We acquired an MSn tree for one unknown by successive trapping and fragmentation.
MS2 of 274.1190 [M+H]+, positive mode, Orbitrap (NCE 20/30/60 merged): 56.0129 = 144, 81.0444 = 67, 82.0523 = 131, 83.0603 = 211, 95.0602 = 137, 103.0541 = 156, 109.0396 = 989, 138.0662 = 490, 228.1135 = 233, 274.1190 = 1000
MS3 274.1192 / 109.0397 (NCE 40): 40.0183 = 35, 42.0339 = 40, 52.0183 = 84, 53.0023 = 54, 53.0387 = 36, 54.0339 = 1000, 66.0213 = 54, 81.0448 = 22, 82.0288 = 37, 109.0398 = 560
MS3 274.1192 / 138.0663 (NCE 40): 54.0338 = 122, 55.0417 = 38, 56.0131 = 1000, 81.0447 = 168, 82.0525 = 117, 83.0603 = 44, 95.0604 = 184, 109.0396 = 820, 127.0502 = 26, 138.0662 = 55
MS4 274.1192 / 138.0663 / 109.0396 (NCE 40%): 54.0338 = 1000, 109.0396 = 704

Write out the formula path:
C14H16N3O3+, minus C9H11NO2 gives C5H5N2O+
C14H16N3O3+, minus C8H8O2 gives C6H8N3O+, minus CH3N gives C5H5N2O+
formula	C14H15N3O3
smiles	Cn1nccc1C(=O)NCC(C(=O)O)c1ccccc1
